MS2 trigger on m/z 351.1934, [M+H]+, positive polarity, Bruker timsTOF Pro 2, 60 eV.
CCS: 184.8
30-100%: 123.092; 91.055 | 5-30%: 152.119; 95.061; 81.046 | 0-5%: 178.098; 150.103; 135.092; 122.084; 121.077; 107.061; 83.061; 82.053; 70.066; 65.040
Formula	C19H22N6O
Smiles	O=C(Nc1ccn(Cc2ccccc2)n1)N1CCCC(c2ncc[nH]2)C1
Name	N-(1-benzyl-1H-pyrazol-3-yl)-3-(1H-imidazol-2-yl)piperidine-1-carboxamide
